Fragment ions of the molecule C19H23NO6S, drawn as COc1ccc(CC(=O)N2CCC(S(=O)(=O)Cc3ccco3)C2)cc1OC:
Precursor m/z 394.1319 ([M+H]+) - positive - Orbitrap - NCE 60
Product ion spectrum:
53.0384	10
81.0332	100
151.0752	39
180.1020	2
